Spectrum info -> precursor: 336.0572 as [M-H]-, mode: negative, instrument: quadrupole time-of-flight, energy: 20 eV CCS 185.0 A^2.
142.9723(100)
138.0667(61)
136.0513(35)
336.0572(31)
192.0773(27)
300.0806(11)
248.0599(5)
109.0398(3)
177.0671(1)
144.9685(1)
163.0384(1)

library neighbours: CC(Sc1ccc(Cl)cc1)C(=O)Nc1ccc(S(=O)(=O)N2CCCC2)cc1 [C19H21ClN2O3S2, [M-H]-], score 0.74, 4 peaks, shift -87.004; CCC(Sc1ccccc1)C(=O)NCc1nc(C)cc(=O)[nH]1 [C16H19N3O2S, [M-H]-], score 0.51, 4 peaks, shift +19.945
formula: C15H16ClN3O2S
fragments: 300.0806 C15H14N3O2S-, 192.0773 C9H10N3O2-, 142.9723 C6H4ClS-, 138.0667 C6H8N3O-, 136.0513 C6H6N3O-
smiles: Cc1cc(=O)[nH]c(CNC(=O)C(C)Sc2ccccc2Cl)n1
